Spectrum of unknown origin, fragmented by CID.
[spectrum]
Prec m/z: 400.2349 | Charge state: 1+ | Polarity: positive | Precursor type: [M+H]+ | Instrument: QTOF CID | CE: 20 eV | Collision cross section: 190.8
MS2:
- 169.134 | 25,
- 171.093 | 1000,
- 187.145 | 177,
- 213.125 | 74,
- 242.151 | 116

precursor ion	C21H30N5O3+
formula	C21H29N5O3
smiles	Cc1nn(-c2ccccc2)cc1CNC(=O)N1CCCC(O)(CC(=O)N(C)C)C1
